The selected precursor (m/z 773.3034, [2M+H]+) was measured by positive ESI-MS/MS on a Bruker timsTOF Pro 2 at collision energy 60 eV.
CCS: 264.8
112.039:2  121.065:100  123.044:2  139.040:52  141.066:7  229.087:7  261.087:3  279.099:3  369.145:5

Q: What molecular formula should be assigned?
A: C20H22N2O6
Q: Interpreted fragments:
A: 369.145 C20H21N2O5+, 279.099 C13H15N2O5+, 141.066 C6H9N2O2+, 139.040 C7H7O3+, 121.065 C8H9O+
Q: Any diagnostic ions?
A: 121.065 = methoxybenzyl
Q: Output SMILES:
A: COc1ccc(CN2CC(C(=O)NCc3cc(C(=O)O)c(C)o3)CC2=O)cc1
